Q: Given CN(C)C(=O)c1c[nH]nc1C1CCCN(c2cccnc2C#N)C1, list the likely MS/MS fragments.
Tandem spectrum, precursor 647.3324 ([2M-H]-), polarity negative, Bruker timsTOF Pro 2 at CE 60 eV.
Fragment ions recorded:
-----
118.042=0.10 C6H4N3-
192.114=0.14 C10H14N3O-
204.113=0.02 C11H14N3O-
323.163=1.00 C17H19N6O-
-----
Collision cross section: 261.5
